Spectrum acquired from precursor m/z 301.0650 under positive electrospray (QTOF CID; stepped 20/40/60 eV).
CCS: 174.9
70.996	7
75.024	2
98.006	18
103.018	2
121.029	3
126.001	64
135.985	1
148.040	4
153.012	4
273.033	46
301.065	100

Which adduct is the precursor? [M+H]+. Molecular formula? C15H12N2O3S. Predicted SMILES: CCOC(=O)c1ccc(Oc2ncnc3ccsc23)cc1. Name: ethyl 4-{thieno[3,2-d]pyrimidin-4-yloxy}benzoate.
